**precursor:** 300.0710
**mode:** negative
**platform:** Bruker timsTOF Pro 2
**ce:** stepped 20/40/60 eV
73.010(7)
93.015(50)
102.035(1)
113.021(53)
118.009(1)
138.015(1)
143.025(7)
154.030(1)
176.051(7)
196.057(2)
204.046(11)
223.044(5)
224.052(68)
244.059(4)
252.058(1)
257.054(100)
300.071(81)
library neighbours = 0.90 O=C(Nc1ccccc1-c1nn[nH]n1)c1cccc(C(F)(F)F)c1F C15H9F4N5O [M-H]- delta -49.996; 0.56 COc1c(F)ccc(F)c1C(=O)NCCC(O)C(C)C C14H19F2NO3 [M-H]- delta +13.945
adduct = [M-H]-
formula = C14H9F2N5O
fragments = 113.021 C6H3F2-
groups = amide, benzene ring, aryl fluoride
smiles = O=C(Nc1ccccc1-c1nn[nH]n1)c1cc(F)ccc1F
